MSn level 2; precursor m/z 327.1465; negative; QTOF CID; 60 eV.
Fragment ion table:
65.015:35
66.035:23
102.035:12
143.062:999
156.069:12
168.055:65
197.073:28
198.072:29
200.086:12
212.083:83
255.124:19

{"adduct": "[M-H]-", "neutral_mass": "328.1535", "precursor_ion": "C17H19N4O3-", "fragments": "212.083 C12H10N3O-; 143.062 C9H7N2-; 65.015 C3HN2-", "formula": "C17H20N4O3", "rdbe": "10", "groups": "amide; carbamate; benzene ring; piperazine; pyrazole", "smiles": "CCOC(=O)N1CCN(C(=O)c2cc(-c3ccccc3)[nH]n2)CC1"}
